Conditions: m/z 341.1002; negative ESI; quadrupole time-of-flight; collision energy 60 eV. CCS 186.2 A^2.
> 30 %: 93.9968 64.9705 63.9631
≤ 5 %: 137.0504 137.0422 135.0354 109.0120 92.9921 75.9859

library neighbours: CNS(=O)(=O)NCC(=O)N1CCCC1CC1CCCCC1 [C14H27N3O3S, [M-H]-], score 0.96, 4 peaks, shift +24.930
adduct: [M-H]-
candidate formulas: C15H22N2O3S2 (+0.9 ppm), C8H19F4N4O4P (-1.5 ppm), C11H18F3N4O3P (+1.8 ppm), C14H27ClO3S2 (-4.5 ppm); 85 CHNOPSFCl formulas within 10 ppm
formula: C15H22N2O3S2
groups: amide, sulfonamide, piperidine, thiophene
smiles: CNS(=O)(=O)C1CCN(C(=O)c2csc3c2CCCC3)CC1
